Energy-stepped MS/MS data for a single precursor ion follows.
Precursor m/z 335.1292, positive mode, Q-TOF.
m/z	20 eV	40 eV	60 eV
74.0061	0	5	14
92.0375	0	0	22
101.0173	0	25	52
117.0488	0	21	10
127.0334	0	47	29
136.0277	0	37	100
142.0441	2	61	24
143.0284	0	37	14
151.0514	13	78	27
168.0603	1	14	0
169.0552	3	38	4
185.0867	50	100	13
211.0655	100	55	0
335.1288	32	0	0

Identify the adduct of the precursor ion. [M+H]+. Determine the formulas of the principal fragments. 211.0655 C8H11N4OS+, 185.0867 C7H13N4S+, 169.0552 C6H9N4S+, 168.0603 C7H10N3S+, 151.0514 C7H7N2O2+, 142.0441 C5H8N3S+, 127.0334 C5H7N2S+, 101.0173 C3H5N2S+. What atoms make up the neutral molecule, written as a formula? C14H18N6O2S. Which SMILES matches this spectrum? COc1ncccc1NC(=O)N1CCN(c2nc(C)ns2)CC1.
